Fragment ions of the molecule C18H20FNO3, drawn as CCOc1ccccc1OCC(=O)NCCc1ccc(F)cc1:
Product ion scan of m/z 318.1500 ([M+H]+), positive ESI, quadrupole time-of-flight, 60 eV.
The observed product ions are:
above 30% of base peak: 77.039,103.055,110.037,121.029,122.053,123.061 | 5-30%: 95.050,109.045
Ion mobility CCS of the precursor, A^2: 173.1
